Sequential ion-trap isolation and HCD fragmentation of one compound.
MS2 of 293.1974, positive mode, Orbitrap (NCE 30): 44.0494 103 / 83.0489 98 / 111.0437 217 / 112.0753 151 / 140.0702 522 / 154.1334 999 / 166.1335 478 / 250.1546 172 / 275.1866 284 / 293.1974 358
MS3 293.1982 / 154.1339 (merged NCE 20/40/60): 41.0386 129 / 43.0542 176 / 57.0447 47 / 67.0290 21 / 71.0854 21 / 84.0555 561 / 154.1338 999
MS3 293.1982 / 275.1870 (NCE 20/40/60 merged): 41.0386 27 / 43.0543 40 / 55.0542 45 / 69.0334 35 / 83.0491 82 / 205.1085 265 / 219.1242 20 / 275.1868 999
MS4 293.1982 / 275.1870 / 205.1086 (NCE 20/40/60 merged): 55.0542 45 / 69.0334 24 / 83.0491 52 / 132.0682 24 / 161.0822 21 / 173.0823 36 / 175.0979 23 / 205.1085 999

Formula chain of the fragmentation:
C15H25N4O2+, minus C7H9NO2 gives C8H16N3+
C15H25N4O2+, minus H2O gives C15H23N4O+, minus C5H10 gives C10H13N4O+
Which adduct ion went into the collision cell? [M+H]+. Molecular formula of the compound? C15H24N4O2. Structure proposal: CC(C)CCn1ccc(NC(=O)C23CNCC2COC3)n1.
